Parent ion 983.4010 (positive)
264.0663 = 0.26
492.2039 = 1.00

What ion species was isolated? [2M+H]+. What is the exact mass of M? 491.1957. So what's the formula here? C29H25N5O3. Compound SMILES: O=C(c1cccc(CN2C(=O)c3ccccc3C2=O)c1)N1CCC(c2nc(-c3ccccc3)n[nH]2)CC1. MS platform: Bruker timsTOF Pro 2. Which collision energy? stepped 20/40/60 eV. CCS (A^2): 288.0.
